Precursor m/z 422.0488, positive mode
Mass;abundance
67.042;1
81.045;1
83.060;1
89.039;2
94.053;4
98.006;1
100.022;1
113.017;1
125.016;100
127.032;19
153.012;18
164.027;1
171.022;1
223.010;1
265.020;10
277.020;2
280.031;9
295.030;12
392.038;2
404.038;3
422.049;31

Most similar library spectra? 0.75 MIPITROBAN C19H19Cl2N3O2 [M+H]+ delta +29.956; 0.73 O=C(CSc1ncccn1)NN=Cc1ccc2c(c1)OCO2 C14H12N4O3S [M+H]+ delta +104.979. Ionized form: [M+H]+. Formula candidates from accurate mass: C19H17Cl2N3O2S (-0.8 ppm), C16H15Cl2F2N3O4 (+1.8 ppm), C12H14Cl2FN9OS (+2.9 ppm); 135 CHNOPSFCl formulas within 5 ppm. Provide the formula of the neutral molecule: C19H17Cl2N3O2S. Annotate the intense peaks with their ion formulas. 404.038 C19H16Cl2N3OS+; 295.030 C13H12ClN2O2S+; 280.031 C12H11ClN3OS+; 265.020 C12H10ClN2OS+; 153.012 C6H5N2OS+; 127.032 C5H7N2S+; 125.016 C7H6Cl+; 94.053 C5H6N2+. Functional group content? amide, alcohol, thioether, benzene ring, imidazole, aryl chloride. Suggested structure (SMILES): O=C(CSc1ncc(CO)n1Cc1ccc(Cl)cc1)Nc1cccc(Cl)c1. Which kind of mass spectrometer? Orbitrap ID-X. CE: NCE 20/30/60 merged.
